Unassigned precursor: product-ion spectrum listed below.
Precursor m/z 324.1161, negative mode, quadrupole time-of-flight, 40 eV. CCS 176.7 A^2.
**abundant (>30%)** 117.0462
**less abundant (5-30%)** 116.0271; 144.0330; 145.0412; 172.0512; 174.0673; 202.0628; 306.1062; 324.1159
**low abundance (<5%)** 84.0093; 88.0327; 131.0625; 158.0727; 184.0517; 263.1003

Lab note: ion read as [M-H]-, so M = 324.1161 + 1.0073 = 325.1234 Da.
How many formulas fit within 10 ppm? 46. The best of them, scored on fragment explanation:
C15H17F2N3O3 -1.3 ppm, 100%
C18H16FN3O2 +2.2 ppm, 100%
C16H21FNO3P -2.9 ppm, 100%
C10H15N9O4 -4.1 ppm, 100%
C13H19N5O3S +7.7 ppm, 100%
Explained-intensity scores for C18H16FN3O2 and C10H15N9O4 are indistinguishable; the molecular formula is C18H16FN3O2 (+2.2 ppm, RDBE 12).
Breaking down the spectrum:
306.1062 C18H13FN3O-, loss of water (H2O)
202.0628 C10H8N3O2-, loss of C8H7F
174.0673 C9H8N3O-, loss of C9H7FO
172.0512 C9H6N3O-, loss of C9H9FO
145.0412 C8H5N2O-, loss of C10H10FNO
144.0330 C8H4N2O-, loss of C10H11FNO
117.0462 C7H5N2-, loss of C11H10FNO2
Fragmentation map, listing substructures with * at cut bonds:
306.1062 *C1CC(c2ccc(F)cc2)N(C(=O)c2n[nH]c3ccccc23)C1
202.0628 *C(O)CN(*)C(=O)c1n[nH]c2ccccc12
174.0673 *CN(*)C(=O)c1n[nH]c2ccccc12
172.0512 *CN(*)C(=O)c1n[nH]c2ccccc12
Spectrum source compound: C(=O)(c1n[nH]c2ccccc12)N1CC(O)CC1c1ccc(F)cc1, C18H16FN3O2.
